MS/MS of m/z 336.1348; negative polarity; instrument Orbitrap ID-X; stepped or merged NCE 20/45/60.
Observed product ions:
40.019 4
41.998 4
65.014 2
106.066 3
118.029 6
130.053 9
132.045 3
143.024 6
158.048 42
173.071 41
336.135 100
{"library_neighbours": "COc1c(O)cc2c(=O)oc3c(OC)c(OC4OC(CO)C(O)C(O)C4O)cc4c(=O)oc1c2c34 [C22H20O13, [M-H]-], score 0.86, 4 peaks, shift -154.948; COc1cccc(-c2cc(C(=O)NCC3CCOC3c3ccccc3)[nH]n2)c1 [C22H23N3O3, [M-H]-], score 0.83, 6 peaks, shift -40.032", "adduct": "[M-H]-", "candidate_formulas": "C7H19F4N9S (+0.2 ppm), C19H19N3O3 (-1.7 ppm), C14H19F4N3O2 (+2.2 ppm); 25 CHNOPSFCl formulas within 5 ppm", "formula": "C19H19N3O3", "rdbe": "12", "smiles": "[nH]1nc(-c2cccc(OC)c2)cc1C(=O)Nc1cc(CO)ccc1C"}
